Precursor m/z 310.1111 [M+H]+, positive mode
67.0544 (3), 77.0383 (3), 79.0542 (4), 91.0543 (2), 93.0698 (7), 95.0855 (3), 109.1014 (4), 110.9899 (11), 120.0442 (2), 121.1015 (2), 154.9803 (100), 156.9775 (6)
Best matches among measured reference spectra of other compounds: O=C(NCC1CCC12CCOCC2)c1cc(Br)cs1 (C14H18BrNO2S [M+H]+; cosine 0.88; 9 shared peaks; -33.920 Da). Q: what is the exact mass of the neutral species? 309.1035. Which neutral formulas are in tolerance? C15H19NO4S (+1.1 ppm), C16H15N5S (-3.2 ppm), C8H16FN7O3S (+6.1 ppm), C6H18F3N7S2 (+6.8 ppm), C7H15F4N5O4 (-7.1 ppm); 43 CHNOPSFCl formulas within 10 ppm. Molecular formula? C15H19NO4S. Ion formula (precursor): C15H20NO4S+. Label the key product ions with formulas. 154.9803 C6H3O3S+, 110.9899 C5H3OS+, 109.1014 C8H13+, 93.0698 C7H9+, 79.0542 C6H7+. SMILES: O=C(O)c1ccc(C(=O)N2CCCC2C2CCOCC2)s1. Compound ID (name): 5-[2-(oxan-4-yl)pyrrolidine-1-carbonyl]thiophene-2-carboxylic acid. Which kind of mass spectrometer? Bruker timsTOF Pro 2. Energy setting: 40 eV. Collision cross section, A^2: 168.0.
